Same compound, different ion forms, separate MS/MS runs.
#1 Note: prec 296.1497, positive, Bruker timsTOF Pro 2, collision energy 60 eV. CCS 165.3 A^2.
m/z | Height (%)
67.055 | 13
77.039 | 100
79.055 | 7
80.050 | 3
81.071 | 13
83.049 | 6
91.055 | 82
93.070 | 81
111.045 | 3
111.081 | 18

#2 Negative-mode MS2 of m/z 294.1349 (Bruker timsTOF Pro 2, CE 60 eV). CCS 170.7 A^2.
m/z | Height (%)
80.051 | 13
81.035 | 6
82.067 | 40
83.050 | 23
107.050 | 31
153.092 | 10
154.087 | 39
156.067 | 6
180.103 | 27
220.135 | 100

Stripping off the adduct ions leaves 295.1424 from 296.1497 as [M+H]+; 295.1422 from 294.1349 as [M-H]-.
Elemental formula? C15H21NO5
Annotate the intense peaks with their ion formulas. from the [M+H]+ precursor, 111.081 C7H11O+, 93.070 C7H9+, 91.055 C7H7+, 77.039 C6H5+, 67.055 C5H7+
Canonical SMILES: O=C(C1OCC2CCCC21)N1CC2COCC2(C(=O)O)C1
